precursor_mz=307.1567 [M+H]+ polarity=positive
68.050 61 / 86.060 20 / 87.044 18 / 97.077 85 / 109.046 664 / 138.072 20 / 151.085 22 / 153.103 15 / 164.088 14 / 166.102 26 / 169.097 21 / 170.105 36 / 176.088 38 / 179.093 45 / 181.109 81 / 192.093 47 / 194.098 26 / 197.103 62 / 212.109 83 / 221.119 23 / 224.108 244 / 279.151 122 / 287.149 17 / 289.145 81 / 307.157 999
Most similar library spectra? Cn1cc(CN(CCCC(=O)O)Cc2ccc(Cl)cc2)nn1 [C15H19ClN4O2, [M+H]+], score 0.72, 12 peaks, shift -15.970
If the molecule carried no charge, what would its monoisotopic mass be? 306.1492
Deduce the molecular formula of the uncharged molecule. C15H19FN4O2
Losses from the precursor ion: H2O (water) to 289.145
What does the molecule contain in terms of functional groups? carboxylic acid, tertiary amine, benzene ring, aryl fluoride
Predicted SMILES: Cn1cc(CN(CCCC(=O)O)Cc2ccc(F)cc2)nn1
Instrument: Bruker timsTOF Pro 2
CE: 20 eV
Collision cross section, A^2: 168.1
